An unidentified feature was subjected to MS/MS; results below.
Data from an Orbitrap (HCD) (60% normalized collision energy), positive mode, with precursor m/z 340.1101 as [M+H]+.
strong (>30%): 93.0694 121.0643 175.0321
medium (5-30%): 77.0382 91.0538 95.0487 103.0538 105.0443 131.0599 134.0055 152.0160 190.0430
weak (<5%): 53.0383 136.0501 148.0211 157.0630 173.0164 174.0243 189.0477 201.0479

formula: C18H17N3O2S
smiles: CC(Oc1ccccc1)C(=O)NCc1nccnc1-c1ccsc1
